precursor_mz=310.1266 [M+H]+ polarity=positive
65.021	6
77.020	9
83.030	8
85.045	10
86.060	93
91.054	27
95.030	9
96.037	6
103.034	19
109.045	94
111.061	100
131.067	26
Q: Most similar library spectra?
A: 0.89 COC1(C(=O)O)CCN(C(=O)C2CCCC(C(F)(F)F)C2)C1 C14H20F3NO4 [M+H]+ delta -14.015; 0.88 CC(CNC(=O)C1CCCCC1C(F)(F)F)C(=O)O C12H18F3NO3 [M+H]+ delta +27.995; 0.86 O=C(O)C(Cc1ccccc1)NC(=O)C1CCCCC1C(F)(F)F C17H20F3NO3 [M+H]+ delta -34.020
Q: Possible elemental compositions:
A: C13H18F3NO4 (+1.7 ppm), C11H18ClF2N5O (+8.2 ppm), C13H19ClF3N3 (-8.5 ppm), C13H24ClNO3S (+9.0 ppm); 33 CHNOPSFCl formulas within 10 ppm
Q: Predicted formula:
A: C13H18F3NO4
Q: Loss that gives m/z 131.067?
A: C6H10FNO4
Q: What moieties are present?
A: carboxylic acid, amide, morpholine, trifluoromethyl
Q: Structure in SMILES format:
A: O=C(O)C1COCCN1C(=O)C1CCCC(C(F)(F)F)C1
Q: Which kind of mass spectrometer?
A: Bruker timsTOF Pro 2
Q: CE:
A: 60 eV
Q: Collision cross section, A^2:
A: 163.2
